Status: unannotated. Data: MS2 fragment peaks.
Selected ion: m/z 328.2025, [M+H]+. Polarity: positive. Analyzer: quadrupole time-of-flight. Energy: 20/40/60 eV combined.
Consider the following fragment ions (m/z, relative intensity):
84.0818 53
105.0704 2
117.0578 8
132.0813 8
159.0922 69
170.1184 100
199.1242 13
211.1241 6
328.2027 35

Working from [M+H]+: M = 328.2025 - 1.0073 = 327.1952 Da.
My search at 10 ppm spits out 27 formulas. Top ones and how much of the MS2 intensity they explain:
C10H27FN7O2P +1.3 ppm, 49%
C19H25N3O2 +1.7 ppm, 80%
C9H23F2N9O2 +2.9 ppm, 70%
Record: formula C19H25N3O2; mass accuracy +1.7 ppm; RDBE 9; chosen by fragment support.
Given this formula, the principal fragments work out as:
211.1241 C14H15N2+, loss of C5H11NO2
199.1242 C13H15N2+, loss of C6H11NO2
170.1184 C9H16NO2+, loss of C10H10N2
159.0922 C10H11N2+, loss of C9H15NO2
132.0813 C9H10N+, loss of C10H16N2O2
117.0578 C8H7N+, loss of C11H19N2O2
84.0818 C5H10N+, loss of C14H16N2O2
Candidate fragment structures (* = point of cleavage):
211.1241 *CCCC(*)c1nc(-c2ccccc2)c(C)[nH]1
199.1242 *CCC(*)c1nc(-c2ccccc2)c(C)[nH]1
170.1184 *C1CCCN1CC1(CO)COC1
159.0922 *c1nc(-c2ccccc2)c(C)[nH]1
Match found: C19H25N3O2 / Cc1[nH]c(C2CCCN2CC2(CO)COC2)nc1-c1ccccc1
